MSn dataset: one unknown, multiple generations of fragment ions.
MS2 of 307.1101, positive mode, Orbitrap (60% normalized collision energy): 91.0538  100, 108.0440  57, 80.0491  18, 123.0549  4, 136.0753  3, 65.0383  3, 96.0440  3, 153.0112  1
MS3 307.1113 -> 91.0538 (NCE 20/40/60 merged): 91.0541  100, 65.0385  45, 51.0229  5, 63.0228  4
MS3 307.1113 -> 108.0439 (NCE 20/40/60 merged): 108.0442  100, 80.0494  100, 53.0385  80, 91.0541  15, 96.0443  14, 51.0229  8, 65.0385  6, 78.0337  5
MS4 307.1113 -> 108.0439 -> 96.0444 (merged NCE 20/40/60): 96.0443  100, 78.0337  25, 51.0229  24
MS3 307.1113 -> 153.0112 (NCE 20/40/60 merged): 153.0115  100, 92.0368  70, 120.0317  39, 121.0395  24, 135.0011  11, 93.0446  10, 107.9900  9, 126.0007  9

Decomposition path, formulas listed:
C15H19N2O3S+ -(C8H12N2O3S)-> C7H7+
C15H19N2O3S+ -(C9H13NO2S)-> C6H6NO+ -(C)-> C5H6NO+
C15H19N2O3S+ -(C9H14O2)-> C6H5N2OS+
- Precursor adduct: [M+H]+
- Formula: C15H18N2O3S
- Record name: N-[(2-ETHOXYPYRIDIN-3-YL)METHYL]-1-PHENYLMETHANESULFONAMIDE
- Connectivity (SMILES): CCOc1ncccc1CNS(=O)(=O)Cc1ccccc1
